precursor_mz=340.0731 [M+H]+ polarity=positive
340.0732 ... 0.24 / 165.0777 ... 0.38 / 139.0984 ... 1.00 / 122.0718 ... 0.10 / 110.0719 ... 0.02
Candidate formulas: C14H15Cl2N5O (+1.4 ppm), C20H9N3O3 (+4.2 ppm), C15H7F2N7O (-6.5 ppm), C8H13F4N3O7 (-9.3 ppm); 98 CHNOPSFCl formulas within 10 ppm. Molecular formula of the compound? C14H15Cl2N5O. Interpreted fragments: 165.0777 C7H9N4O+; 139.0984 C6H11N4+; 122.0718 C6H8N3+. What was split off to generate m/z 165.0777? C7H7Cl2N. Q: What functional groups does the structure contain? urea; benzene ring; aryl chloride. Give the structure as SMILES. O=C(NCc1ccc(Cl)cc1Cl)NCc1nnc2n1CCC2. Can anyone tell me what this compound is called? 1-[(2,4-dichlorophenyl)methyl]-3-({5H,6H,7H-pyrrolo[2,1-c][1,2,4]triazol-3-yl}methyl)urea. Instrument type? Bruker timsTOF Pro 2. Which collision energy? 20 eV. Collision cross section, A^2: 180.1.
